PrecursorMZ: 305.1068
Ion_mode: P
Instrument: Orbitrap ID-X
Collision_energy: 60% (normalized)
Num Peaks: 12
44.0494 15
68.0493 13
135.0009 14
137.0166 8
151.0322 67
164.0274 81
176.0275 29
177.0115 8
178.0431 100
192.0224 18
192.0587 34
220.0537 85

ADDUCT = [M+H]+
NEUTRAL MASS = 304.0994
FORMULA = C14H16N4O2S
FRAGMENTS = 220.0537 C10H10N3OS+; 192.0587 C9H10N3S+; 192.0224 C8H6N3OS+; 178.0431 C8H8N3S+; 176.0275 C8H6N3S+; 164.0274 C7H6N3S+; 135.0009 C6H3N2S+; 44.0494 C2H6N+
GROUPS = amide; morpholine; thiophene; pyrimidine
SMILES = c1(N2CCOC(C(=O)NC3CC3)C2)ncnc2sccc12
